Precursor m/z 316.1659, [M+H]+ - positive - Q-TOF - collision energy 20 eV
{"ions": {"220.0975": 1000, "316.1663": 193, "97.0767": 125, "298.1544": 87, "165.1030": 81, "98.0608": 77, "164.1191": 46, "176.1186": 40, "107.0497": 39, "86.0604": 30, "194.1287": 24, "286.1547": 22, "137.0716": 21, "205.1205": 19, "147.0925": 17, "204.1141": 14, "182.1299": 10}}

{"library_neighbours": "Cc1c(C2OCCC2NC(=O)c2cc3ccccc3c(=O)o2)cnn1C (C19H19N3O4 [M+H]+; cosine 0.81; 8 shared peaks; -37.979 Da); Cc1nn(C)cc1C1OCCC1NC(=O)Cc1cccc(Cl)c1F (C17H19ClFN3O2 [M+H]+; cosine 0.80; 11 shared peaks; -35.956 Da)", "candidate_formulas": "C8H23FN7O3P (+0.7 ppm), C17H21N3O3 (+1.1 ppm), C14H22FN3O4 (-2.6 ppm), C14H28ClF2NS (-4.1 ppm); 34 CHNOPSFCl formulas within 10 ppm", "formula": "C17H21N3O3", "fragments": "298.1544 C17H20N3O2+; 220.0975 C12H14NO3+; 176.1186 C10H14N3+; 165.1030 C9H13N2O+; 164.1191 C9H14N3+; 107.0497 C7H7O+; 98.0608 C5H8NO+; 97.0767 C5H9N2+", "smiles": "Cc1c(C2OCCC2NC(=O)COc2ccccc2)cnn1C"}
